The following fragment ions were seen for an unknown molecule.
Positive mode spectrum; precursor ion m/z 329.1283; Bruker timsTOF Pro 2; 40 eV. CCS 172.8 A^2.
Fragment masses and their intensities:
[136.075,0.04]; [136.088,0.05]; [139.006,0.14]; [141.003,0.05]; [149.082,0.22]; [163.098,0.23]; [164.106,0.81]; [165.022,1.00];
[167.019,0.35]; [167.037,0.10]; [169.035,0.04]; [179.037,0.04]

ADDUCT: [M+H]+
NEUTRAL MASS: 328.1203
PRECURSOR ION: C16H18ClN6+
FRAGMENTS: 179.037 C9H8ClN2+, 167.037 C8H8ClN2+, 165.022 C8H6ClN2+, 164.106 C8H12N4+, 163.098 C8H11N4+, 149.082 C7H9N4+, 136.088 C7H10N3+, 136.075 C6H8N4+
FORMULA: C16H17ClN6
RDBE: 11
GROUPS: tertiary amine; pyridine; imidazole; aryl chloride
NAME: 7-({6-chloroimidazo[1,2-a]pyridin-2-yl}methyl)-3-cyclopropyl-5H,6H,7H,8H-[1,2,4]triazolo[4,3-a]pyrazine
SMILES: Clc1ccc2nc(CN3CCn4c(nnc4C4CC4)C3)cn2c1
